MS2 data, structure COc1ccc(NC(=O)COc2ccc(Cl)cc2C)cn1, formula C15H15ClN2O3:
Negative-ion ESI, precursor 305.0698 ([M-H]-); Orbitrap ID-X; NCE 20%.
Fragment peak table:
small peaks, <5%: [181.0052 232.0399]
mid-size peaks, 5-30%: [124.0397]
big peaks, >30%: [141.0104 247.0632 [C13H12ClN2O-] 305.0687 [C15H14ClN2O3-]]
